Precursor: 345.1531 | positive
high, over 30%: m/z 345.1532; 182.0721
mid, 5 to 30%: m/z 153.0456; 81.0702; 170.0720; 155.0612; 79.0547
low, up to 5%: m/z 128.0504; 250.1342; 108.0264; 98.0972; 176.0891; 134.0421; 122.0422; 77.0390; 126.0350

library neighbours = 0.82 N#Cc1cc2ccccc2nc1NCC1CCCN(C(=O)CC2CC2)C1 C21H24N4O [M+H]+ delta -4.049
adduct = [M+H]+
candidate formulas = C13H16N10O2 (+0.2 ppm), C8H19F3N10S (-2.5 ppm), C18H18F2N4O (+2.8 ppm), C17H28O3S2 (-6.3 ppm), C13H25FO9 (-7.1 ppm); 64 CHNOPSFCl formulas within 10 ppm
formula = C18H18F2N4O
name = 2-({[1-(2,2-difluoroacetyl)-5-methylpyrrolidin-3-yl]methyl}amino)quinoline-3-carbonitrile
smiles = CC1CC(CNc2nc3ccccc3cc2C#N)CN1C(=O)C(F)F
instrument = Bruker timsTOF Pro 2
collision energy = stepped 20/40/60 eV
ccs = 177.2
